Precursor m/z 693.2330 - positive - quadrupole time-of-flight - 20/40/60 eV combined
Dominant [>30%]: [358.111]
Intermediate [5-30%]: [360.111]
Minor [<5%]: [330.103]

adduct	[2M+Na]+
neutral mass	335.1216
formula	C15H18FN5OS
rdbe	9
